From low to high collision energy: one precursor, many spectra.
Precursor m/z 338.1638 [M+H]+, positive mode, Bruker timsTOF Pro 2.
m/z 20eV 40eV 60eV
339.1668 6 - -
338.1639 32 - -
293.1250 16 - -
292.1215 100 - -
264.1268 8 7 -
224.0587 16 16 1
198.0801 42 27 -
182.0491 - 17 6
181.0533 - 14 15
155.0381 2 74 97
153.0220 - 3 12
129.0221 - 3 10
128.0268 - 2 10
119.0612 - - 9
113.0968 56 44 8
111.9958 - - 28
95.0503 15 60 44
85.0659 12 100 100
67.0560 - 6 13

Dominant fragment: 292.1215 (C15H19ClN3O+) at low energy, 85.0659 (C5H9O+) at high energy.
1. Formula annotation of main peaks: 292.1215 C15H19ClN3O+; 224.0587 C10H11ClN3O+; 198.0801 C9H13ClN3+; 182.0491 C8H9ClN3+; 181.0533 C9H10ClN2+; 155.0381 C7H8ClN2+; 153.0220 C7H6ClN2+; 129.0221 C5H6ClN2+
2. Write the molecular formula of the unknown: C17H24ClN3O2
3. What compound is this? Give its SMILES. CCOC1(C(=O)N2CCN(c3ncccc3Cl)CC2)CCCC1
